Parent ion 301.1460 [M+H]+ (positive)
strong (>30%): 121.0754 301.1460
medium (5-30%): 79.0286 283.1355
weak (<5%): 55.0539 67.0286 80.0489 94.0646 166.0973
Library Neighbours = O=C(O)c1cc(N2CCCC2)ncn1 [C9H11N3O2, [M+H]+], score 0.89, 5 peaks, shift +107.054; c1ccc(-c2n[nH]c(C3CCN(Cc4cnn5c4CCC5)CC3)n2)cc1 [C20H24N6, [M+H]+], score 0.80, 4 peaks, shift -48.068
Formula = C16H17FN4O
Smiles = c1nc(C(=O)Nc2ccc(C)c(F)c2)cc(N2CCCC2)n1
Instrument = Orbitrap ID-X
Collision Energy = merged NCE 20/45/60
